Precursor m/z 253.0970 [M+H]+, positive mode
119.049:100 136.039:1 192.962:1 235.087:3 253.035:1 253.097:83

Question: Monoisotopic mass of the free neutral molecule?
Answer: 252.0899
Question: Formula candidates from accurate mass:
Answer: C15H12N2O2 (-0.6 ppm), C7H14ClFN6O (-1.8 ppm), C12H16ClF3 (+1.8 ppm), C7H16N4O4S (+2.0 ppm), C10H13ClN6 (+2.8 ppm); 11 CHNOPSFCl formulas within 5 ppm
Question: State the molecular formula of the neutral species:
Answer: C15H12N2O2
Question: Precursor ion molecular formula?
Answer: C15H13N2O2+
Question: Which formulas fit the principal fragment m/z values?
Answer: 119.049 C8H7O+
Question: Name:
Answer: BAMB-4
Question: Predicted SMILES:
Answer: Cc1ccc(C(=O)Nc2noc3ccccc23)cc1
Question: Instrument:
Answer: Orbitrap ID-X
Question: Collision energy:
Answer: 15% (normalized)
